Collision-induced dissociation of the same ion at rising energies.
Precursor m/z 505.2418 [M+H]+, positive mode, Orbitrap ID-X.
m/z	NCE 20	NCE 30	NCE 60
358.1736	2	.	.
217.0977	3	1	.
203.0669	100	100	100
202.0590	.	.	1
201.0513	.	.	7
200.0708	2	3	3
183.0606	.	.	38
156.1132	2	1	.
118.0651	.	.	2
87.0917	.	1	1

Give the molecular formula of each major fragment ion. 203.0669 C13H9F2+; 183.0606 C13H8F+
Formula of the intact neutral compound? C29H30F2N4O2
Give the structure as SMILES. NC(CC(=O)N1CCN(C(c2ccc(F)cc2)c2ccc(F)cc2)CC1)C(=O)N1Cc2ccccc2C1
Identify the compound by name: 1G244
